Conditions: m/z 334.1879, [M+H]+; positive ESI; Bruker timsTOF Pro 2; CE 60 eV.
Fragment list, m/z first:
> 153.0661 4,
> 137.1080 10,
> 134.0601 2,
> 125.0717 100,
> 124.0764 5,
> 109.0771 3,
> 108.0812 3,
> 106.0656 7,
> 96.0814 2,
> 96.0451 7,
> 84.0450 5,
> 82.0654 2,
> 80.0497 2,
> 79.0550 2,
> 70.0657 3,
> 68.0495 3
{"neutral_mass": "333.1801", "diagnostic_ions": "70.0657 = pyrrolinium (proline/pyrrolidine immonium)", "formula": "C16H23N5O3", "rdbe": "8", "smiles": "CC(C)c1nc(C2CCCN2Cc2cc(=O)n(C)c(=O)n2C)no1"}
